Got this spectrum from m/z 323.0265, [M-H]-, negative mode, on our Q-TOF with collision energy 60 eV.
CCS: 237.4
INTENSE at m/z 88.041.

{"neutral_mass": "324.0335", "candidate_formulas": "C14H13ClN2O3S (+0.7 ppm), C11H14ClFN2O4S (-2.8 ppm), C8H14F2O9S (+3.4 ppm), C18H10FO3P (-4.3 ppm), C11H13FO8S (+7.0 ppm); 109 CHNOPSFCl formulas within 10 ppm", "formula": "C14H13ClN2O3S", "fragments": "88.041 C3H6NO2-", "rdbe": "9", "smiles": "c1ccc(Cl)c(-c2nc(CC(=O)NCCC(=O)O)cs2)c1"}
